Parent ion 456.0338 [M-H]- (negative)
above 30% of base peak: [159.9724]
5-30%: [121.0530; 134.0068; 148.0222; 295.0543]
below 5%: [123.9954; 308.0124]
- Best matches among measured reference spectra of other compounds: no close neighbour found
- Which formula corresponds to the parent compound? C22H17Cl2N3O2S
- Assign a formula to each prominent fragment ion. 308.0124 C14H10Cl2N2O2-, 295.0543 C16H11N2O2S-, 159.9724 C6H4Cl2N-, 148.0222 C8H6NS-, 134.0068 C7H4NS-
- Product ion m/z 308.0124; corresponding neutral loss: C8H6NS
- Compute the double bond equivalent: 15
- Report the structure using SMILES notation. Cc1cc(OCc2nc3ccccc3s2)ccc1NC(=O)Nc1ccc(Cl)c(Cl)c1
- What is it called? diflapolin
- MS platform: Orbitrap ID-X
- CE: stepped or merged NCE 15/20/60
